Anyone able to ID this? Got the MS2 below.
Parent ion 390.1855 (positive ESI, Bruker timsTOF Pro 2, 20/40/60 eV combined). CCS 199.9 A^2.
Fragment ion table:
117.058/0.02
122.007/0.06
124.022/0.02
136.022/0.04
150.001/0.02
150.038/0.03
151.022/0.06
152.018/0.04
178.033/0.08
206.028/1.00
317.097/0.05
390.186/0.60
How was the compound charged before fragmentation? [M+H]+. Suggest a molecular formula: C20H27N3O3S. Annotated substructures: amide; lactam; thioether; benzene ring; piperidine. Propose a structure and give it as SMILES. CC(C)N(C)C(=O)C1CCN(C(=O)c2ccc3c(c2)NC(=O)CCS3)CC1. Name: N-methyl-1-(4-oxo-2,3,4,5-tetrahydro-1,5-benzothiazepine-7-carbonyl)-N-(propan-2-yl)piperidine-4-carboxamide.
